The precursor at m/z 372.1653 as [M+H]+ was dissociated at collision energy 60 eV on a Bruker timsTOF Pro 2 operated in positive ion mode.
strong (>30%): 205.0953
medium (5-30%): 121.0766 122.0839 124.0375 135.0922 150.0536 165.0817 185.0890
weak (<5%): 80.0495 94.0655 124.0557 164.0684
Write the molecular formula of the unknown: C16H20F3N5O2. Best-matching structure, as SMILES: Cc1nn(CC(F)(F)F)c(C)c1C(C)C(=O)NCc1nc(C2CC2)no1.
